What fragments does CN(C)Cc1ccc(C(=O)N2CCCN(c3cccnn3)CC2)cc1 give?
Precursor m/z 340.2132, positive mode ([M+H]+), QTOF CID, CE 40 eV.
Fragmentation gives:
[103.055 109] "C8H7+"
[105.034 458] "C7H5O+"
[119.049 129] "C8H7O+"
[120.056 123] "C6H6N3+"
[134.071 119] "C7H8N3+"
[134.097 222] "C9H12N+"
[136.087 157] "C7H10N3+"
[144.081 109] "C10H10N+"
[147.068 110] "C7H7N4+"
[162.092 1000] "C10H12NO+"
[175.098 449] "C9H11N4+"
[177.113 214] "C9H13N4+"
CCS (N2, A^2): 172.5
